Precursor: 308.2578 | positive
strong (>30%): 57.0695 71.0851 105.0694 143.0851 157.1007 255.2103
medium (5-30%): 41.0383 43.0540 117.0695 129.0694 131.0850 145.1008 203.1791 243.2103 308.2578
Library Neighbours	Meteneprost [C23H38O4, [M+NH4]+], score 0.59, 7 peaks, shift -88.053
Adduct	[M+H]+
Neutral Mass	307.2511
Formula	C19H33NO2
Smiles	CCCCCCCCc1ccc(CCC(N)(CO)CO)cc1
Name	Fingolimod
Instrument	Orbitrap ID-X
Collision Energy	NCE 30%
